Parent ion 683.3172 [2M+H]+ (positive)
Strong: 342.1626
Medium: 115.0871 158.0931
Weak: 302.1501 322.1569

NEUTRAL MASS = 341.1551
FORMULA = C16H21F2N3O3
SMILES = O=C(NC(CC)c1ccccc1OC(F)F)N1CCNC(=O)CC1
INSTRUMENT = Bruker timsTOF Pro 2
COLLISION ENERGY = 20 eV
CCS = 239.0
